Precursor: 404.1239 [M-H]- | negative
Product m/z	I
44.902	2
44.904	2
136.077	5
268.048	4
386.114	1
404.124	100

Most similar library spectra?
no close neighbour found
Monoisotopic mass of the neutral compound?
405.1325
What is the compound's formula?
C22H19N3O5
Annotate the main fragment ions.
268.048 C14H8N2O4-, 136.077 C8H10NO-
Rings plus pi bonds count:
15
Identify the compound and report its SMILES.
O=C(Nc1ccccc1C(=O)Nc1ccc(CCO)cc1)c1ccc([N+](=O)[O-])cc1
Instrument:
Orbitrap ID-X
Energy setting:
NCE 20
